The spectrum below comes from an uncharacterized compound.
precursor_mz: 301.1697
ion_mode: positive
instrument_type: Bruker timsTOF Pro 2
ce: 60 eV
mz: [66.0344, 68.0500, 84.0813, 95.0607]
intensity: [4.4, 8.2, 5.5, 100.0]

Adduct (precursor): [M+H]+. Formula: C13H24N4O2S. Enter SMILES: CCCS(=O)(=O)NC1CCN(Cc2c[nH]nc2C)CC1.
